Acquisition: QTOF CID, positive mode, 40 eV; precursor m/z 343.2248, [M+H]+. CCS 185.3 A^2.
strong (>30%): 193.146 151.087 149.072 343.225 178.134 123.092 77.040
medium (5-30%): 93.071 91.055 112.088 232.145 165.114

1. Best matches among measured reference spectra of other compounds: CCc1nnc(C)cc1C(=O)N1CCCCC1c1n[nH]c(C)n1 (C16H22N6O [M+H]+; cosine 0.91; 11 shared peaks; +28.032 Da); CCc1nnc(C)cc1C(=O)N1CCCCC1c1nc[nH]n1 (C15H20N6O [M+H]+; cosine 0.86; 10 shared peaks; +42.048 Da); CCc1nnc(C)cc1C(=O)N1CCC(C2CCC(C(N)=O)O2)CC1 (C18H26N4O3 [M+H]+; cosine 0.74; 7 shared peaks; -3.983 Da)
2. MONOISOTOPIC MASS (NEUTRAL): 342.2168
3. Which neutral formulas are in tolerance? C15H27FN6O2 (-1.3 ppm), C18H26N6O (+2.1 ppm), C11H31N6O4P (+9.0 ppm); 26 CHNOPSFCl formulas within 10 ppm
4. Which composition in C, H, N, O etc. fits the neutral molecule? C18H26N6O
5. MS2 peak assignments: 193.146 C10H17N4+; 178.134 C10H16N3+; 151.087 C8H11N2O+; 149.072 C8H9N2O+; 123.092 C7H11N2+
6. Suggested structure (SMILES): CCc1nnc(C)cc1C(=O)N1CCCCC1c1n[nH]c(C(C)C)n1
7. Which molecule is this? 3-ethyl-6-methyl-4-{2-[5-(propan-2-yl)-1H-1,2,4-triazol-3-yl]piperidine-1-carbonyl}pyridazine
